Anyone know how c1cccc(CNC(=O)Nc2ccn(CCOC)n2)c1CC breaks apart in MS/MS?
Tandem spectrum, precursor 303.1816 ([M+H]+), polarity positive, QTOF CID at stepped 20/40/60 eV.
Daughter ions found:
strong (>30%): 91.054 119.086
medium (5-30%): 77.039 103.055 104.062 117.070 260.176 286.155 303.182
weak (<5%): 93.070 115.055 168.077 180.077
CCS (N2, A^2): 173.2
